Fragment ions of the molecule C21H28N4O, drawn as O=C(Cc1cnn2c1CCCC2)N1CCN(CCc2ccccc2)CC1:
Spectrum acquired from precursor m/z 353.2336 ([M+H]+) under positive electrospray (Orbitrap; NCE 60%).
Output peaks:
{"Mz": [99.0913, 105.0695, 107.0601, 135.0914, 148.1119, 163.0865, 191.1543],
 "intensity": [4, 50, 12, 100, 2, 3, 9]}
